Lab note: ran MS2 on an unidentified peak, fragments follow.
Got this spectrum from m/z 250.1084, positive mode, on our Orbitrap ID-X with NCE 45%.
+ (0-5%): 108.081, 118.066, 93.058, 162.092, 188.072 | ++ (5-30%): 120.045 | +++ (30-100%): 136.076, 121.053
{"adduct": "[M+H]+", "formula": "C13H15NO4", "smiles": "COc1ccccc1N1CC(C(=O)O)CCC1=O"}
